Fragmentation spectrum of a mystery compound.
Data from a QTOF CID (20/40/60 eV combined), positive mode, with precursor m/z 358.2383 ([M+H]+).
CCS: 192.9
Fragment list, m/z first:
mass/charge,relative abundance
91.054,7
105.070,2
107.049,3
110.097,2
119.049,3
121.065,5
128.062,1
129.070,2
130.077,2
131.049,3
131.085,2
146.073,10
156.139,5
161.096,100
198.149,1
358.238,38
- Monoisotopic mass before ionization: 357.2304
- Formula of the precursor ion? C22H32NO3+
- What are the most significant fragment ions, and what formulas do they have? 161.096 C11H13O+; 156.139 C9H18NO+; 146.073 C10H10O+; 131.049 C9H7O+; 121.065 C8H9O+; 119.049 C8H7O+; 91.054 C7H7+
- Assignment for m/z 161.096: C11H13O+
- Which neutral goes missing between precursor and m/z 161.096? C11H19NO2
- Diagnostic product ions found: 91.054 = benzyl/tropylium
- Elemental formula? C22H31NO3
- Compute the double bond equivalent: 8
- Functional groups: amide, methoxy, benzene ring, pyrrolidine
- Top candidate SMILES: CCOC1CC2(CCN(C(=O)CC3CCCc4cc(OC)ccc43)C2)C1
- What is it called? 1-{2-ethoxy-6-azaspiro[3.4]octan-6-yl}-2-(6-methoxy-1,2,3,4-tetrahydronaphthalen-1-yl)ethan-1-one
